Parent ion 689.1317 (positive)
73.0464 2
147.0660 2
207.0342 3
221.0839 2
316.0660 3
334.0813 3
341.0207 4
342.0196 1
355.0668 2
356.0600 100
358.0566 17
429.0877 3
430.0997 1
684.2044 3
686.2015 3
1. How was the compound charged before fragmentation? [2M+Na]+
2. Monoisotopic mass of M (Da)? 333.0705
3. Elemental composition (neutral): C13H19NO5S2
4. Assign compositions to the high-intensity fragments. 356.0600 C13H19NNaO5S2+
5. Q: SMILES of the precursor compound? CC(C)CC(CNC(=O)c1ccc(S(C)(=O)=O)s1)C(=O)O
6. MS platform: Bruker timsTOF Pro 2
7. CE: 20/40/60 eV combined
8. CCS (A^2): 239.7
